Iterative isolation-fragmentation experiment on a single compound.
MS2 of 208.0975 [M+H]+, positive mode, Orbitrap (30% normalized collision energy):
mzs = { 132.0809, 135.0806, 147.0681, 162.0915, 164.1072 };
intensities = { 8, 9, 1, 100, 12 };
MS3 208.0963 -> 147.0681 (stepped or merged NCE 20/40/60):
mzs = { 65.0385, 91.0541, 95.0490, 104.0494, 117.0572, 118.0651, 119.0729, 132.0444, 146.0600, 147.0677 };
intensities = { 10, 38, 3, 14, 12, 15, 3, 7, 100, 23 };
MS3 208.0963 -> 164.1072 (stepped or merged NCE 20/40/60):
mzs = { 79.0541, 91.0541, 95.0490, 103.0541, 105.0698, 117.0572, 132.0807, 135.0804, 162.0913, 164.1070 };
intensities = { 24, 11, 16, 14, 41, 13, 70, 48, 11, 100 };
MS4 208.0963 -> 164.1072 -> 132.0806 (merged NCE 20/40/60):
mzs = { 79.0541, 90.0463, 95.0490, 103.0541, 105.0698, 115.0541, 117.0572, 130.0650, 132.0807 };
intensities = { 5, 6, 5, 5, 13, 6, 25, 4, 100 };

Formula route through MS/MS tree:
C11H14NO3+ -(C2H5O2)-> C9H9NO+
C11H14NO3+ -(CO2)-> C10H14NO+ -(CH4O)-> C9H10N+
Formula: C11H13NO3
Smiles: COc1cccc2c1CCNC2C(=O)O
